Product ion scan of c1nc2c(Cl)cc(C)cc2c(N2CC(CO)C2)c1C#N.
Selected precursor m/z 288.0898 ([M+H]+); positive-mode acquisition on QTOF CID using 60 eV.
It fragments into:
140.050:52.4 | 152.038:12.9 | 153.046:19.2 | 155.061:13.0 | 166.053:17.8 | 167.061:43.4 | 168.068:26.5 | 179.050:58.6 | 180.058:32.9 | 181.068:17.6 | 188.014:48.5 | 193.066:31.7 | 194.072:100.0 | 202.030:11.7 | 214.018:12.5 | 215.025:55.4 | 217.027:27.9 | 218.040:13.0 | 230.047:12.8
Collision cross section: 165.5
